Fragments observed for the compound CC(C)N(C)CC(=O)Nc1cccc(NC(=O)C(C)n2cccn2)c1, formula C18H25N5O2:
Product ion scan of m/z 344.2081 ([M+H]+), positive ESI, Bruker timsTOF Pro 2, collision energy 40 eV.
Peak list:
| mz | Abundance (%) |
| :-: | :-: |
| 86.097 | 100 |
| 95.061 | 40 |
| 135.092 | 20 |
| 163.087 | 11 |
| 231.124 | 17 |
